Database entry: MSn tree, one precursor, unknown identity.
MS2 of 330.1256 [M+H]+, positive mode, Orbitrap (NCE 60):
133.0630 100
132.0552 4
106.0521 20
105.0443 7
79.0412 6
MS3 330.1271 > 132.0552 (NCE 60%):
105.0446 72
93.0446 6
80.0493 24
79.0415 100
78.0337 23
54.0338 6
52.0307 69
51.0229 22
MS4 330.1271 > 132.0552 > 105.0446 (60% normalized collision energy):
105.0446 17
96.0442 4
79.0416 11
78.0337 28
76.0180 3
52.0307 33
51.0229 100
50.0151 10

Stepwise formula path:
C17H20N3O2S+ -(C10H14O2S)-> C7H6N3+ -(CHN)-> C6H5N2+
Question: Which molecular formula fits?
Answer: C17H19N3O2S
Question: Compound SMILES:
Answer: Cc1cc(C)c(C)c(S(=O)(=O)Nc2ccn3nccc3c2)c1C
